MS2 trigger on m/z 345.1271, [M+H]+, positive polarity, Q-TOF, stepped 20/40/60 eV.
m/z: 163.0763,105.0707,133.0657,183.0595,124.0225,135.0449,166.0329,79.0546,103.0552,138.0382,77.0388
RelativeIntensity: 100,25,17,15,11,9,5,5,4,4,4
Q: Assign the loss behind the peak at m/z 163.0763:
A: C8H10N2OS
Q: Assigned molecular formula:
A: C18H20N2O3S
Q: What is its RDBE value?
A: 10
Q: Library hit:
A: N-[2-(1,3-dioxaindan-5-yl)propan-2-yl]-2-{[(pyridin-2-yl)methyl]sulfanyl}acetamide
Q: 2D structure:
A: CC(C)(NC(=O)CSCc1ccccn1)c1ccc2c(c1)OCO2
